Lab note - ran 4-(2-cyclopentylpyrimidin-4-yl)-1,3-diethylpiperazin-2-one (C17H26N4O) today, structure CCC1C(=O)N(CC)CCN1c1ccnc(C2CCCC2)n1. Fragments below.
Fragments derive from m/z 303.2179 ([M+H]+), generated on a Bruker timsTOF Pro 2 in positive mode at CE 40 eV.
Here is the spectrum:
<peaks>
72.0810 <41>
121.0759 <22>
140.1077 <324>
148.0990 <58>
149.1071 <37>
164.1193 <79>
176.1191 <193>
178.1326 <23>
180.1499 <99>
188.1195 <22>
189.1231 <34>
190.1342 <73>
204.1478 <44>
217.1453 <98>
232.1448 <31>
233.1766 <47>
273.1712 <26>
274.1787 <64>
275.1871 <128>
303.2187 <999>
</peaks>
Ion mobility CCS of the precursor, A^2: 179.0
